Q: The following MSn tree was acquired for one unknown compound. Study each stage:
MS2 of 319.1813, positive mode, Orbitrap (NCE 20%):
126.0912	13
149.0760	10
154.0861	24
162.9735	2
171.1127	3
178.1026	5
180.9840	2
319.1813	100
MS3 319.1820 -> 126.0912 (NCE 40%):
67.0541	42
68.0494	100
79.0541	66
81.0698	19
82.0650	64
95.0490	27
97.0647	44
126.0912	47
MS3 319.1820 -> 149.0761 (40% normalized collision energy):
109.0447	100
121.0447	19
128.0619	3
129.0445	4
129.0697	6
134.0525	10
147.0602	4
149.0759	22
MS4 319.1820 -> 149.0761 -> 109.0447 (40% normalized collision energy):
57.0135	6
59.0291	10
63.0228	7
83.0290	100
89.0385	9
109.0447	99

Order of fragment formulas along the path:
C18H24FN2O2+ -(C11H12FNO)-> C7H12NO+
C18H24FN2O2+ -(C8H14N2O2)-> C10H10F+ -(C3H4)-> C7H6F+
1. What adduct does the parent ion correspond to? [M+H]+
2. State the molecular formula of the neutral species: C18H23FN2O2
3. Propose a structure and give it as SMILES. O=C(NCC1(c2ccc(F)cc2)CC1)C12CNCC1CCOC2
